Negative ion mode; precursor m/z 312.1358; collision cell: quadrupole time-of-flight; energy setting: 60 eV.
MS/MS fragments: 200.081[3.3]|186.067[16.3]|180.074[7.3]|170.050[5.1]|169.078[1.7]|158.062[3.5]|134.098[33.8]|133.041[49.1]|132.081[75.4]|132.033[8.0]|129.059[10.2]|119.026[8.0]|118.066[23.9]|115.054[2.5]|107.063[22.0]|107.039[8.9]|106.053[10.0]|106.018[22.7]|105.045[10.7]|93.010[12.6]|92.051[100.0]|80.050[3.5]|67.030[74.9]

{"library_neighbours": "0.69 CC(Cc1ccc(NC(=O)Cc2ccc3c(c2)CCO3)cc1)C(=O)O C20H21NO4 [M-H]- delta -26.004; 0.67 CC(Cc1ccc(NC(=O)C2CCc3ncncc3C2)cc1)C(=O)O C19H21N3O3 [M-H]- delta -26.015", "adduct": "[M-H]-", "formula": "C17H19N3O3", "precursor_ion": "C17H18N3O3-", "fragments": "134.098 C9H12N-, 133.041 C7H5N2O-, 132.081 C9H10N-, 118.066 C8H8N-, 107.063 C6H7N2-, 106.018 C5H2N2O-, 92.051 C6H6N-, 67.030 C3H3N2-", "groups": "carboxylic acid; amide; benzene ring; pyrazole", "smiles": "n1(C2CC2)cc(C(=O)Nc2ccc(CC(C)C(=O)O)cc2)cn1"}
